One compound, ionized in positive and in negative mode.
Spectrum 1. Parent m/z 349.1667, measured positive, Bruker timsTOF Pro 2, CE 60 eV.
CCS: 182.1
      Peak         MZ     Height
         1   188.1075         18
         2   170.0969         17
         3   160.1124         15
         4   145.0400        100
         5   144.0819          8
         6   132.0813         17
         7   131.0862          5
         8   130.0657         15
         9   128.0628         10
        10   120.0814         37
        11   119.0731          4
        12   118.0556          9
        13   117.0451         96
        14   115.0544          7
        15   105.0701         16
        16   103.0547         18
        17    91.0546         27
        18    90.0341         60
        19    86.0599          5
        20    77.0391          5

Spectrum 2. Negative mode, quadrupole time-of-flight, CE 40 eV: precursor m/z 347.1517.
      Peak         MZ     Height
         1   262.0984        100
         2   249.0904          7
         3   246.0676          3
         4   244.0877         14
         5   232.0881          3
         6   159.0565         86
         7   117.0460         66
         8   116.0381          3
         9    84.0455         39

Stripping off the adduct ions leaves 348.1594 from 349.1667 as [M+H]+, 348.1590 from 347.1517 as [M-H]-.
Best-fit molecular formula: C20H20N4O2. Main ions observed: from the [M-H]- precursor, 262.0984 C16H12N3O-, 244.0877 C16H10N3-, 159.0565 C9H7N2O-, 117.0460 C7H5N2-, 84.0455 C4H6NO-. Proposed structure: O=C(NC(CN1CCCC1=O)c1ccccc1)c1cccc2cn[nH]c12.
